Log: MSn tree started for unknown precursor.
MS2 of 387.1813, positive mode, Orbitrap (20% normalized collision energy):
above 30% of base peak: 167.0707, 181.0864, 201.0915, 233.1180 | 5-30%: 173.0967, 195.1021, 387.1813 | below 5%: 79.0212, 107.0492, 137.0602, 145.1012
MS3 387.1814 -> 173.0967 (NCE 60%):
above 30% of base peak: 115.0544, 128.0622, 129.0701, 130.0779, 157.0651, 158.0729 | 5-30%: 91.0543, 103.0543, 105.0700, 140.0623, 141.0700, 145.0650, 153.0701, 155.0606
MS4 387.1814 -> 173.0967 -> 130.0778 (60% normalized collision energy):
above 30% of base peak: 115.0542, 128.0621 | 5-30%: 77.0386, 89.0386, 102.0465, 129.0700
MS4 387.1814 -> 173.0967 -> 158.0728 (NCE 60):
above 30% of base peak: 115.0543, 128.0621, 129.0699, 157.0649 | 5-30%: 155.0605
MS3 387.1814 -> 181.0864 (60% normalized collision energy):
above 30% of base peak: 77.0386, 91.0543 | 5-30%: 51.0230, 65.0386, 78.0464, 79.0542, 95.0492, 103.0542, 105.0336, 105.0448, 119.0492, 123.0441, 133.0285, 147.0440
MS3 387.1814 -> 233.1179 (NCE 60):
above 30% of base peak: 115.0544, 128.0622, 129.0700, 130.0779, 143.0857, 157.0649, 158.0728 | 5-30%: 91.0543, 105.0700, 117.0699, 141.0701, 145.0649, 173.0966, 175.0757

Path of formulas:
C22H27O6+ -(C10H14O5)-> C12H13O+ -(C2H3O)-> C10H10+
C22H27O6+ -(C10H14O5)-> C12H13O+ -(CH3)-> C11H10O+
C22H27O6+ -(C12H14O3)-> C10H13O3+
C22H27O6+ -(C8H10O3)-> C14H17O3+
Question: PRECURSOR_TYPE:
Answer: [M+H-H2O]+
Question: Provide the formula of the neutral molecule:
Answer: C22H28O7
Question: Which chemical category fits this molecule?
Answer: Furanoid lignans / Tetrahydrofuran lignans
Question: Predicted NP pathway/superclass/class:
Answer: Shikimates and Phenylpropanoids > Lignans
Question: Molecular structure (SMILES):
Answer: COc1cc(C2OC(c3cc(OC)c(O)c(OC)c3)C(C)C2C)cc(OC)c1O
Question: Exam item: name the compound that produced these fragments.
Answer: Fragransin B2
